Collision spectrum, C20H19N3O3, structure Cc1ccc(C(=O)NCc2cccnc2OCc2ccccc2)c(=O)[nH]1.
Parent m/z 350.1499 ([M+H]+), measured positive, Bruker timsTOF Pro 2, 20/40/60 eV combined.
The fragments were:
M/Z	Abund
91.0543	1.00
108.0448	0.08
123.0560	0.03
136.0398	0.20
198.0921	0.54
226.0873	0.03
243.1133	0.23
350.1497	0.07
